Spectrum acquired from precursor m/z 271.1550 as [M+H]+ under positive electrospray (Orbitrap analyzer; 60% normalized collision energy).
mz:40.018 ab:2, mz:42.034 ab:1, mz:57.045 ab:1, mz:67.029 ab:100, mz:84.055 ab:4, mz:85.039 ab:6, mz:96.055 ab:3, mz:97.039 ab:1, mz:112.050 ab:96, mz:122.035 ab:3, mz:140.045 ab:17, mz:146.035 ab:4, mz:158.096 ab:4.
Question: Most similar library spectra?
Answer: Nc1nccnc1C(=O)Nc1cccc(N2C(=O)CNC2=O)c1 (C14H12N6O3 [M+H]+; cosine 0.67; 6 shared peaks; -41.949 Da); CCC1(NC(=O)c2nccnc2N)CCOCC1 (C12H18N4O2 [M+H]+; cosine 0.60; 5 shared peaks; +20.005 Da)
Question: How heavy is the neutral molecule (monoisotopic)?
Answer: 270.1481
Question: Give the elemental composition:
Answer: C15H18N4O
Question: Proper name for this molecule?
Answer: 5-amino-N-[2-methyl-6-(propan-2-yl)phenyl]pyrazine-2-carboxamide
Question: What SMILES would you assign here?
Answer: Cc1cccc(C(C)C)c1NC(=O)c1cnc(N)cn1
